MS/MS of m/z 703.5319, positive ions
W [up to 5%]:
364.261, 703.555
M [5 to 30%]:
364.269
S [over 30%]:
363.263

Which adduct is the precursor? [2M+Na]+. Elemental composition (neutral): C19H36N2O3. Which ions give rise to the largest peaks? 363.263 C19H36N2NaO3+. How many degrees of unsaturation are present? 3. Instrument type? Bruker timsTOF Pro 2. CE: 20 eV. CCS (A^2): 285.8.
